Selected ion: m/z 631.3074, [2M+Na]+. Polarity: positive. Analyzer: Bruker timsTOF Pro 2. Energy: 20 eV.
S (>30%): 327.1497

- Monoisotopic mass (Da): 304.1587
- Elemental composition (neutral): C17H21FN2O2
- Elemental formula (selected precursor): C34H42F2N4NaO4+
